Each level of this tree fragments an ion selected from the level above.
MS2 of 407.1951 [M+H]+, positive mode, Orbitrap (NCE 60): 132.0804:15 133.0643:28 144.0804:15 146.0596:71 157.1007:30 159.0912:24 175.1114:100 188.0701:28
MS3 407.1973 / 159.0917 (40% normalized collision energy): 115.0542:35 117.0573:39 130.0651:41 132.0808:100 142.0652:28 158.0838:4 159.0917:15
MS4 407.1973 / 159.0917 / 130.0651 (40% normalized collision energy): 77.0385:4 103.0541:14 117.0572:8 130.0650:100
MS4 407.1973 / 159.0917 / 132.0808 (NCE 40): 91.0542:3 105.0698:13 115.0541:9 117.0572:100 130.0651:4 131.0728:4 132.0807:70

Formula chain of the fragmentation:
C24H27N2O4+, minus C14H16O4 gives C10H11N2+, minus CH3N gives C9H8N+
C24H27N2O4+, minus C14H16O4 gives C10H11N2+, minus CHN gives C9H10N+
1. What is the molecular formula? C24H26N2O4
2. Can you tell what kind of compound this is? Organic acids and derivatives > Carboxylic acids and derivatives
3. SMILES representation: CC1(C)CCc2cc(CC(=O)NC(Cc3c[nH]c4ccccc34)C(=O)O)ccc2O1
